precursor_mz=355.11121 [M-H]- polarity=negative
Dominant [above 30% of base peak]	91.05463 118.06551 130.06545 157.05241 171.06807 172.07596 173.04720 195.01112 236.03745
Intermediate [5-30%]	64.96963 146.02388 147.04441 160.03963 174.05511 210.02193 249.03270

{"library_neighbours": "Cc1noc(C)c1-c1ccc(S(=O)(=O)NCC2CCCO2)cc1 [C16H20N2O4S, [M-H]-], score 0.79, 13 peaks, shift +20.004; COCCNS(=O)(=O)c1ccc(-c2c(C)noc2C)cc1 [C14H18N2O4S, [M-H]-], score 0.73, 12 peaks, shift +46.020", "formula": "C19H20N2O3S", "precursor_ion": "C19H19N2O3S-", "fragments": "236.03745 C11H10NO3S-; 172.07596 C11H10NO-; 171.06807 C11H9NO-; 157.05241 C10H7NO-; 130.06545 C9H8N-; 118.06551 C8H8N-; 91.05463 C7H7-; 64.96963 HO2S-", "rdbe": "11", "name": "4-(3,5-DIMETHYL-1,2-OXAZOL-4-YL)-N-(2-PHENYLETHYL)BENZENE-1-SULFONAMIDE", "smiles": "S(=O)(=O)(NCCc1ccccc1)c1ccc(-c2c(C)noc2C)cc1", "instrument": "Orbitrap ID-X", "collision_energy": "60% (normalized)"}
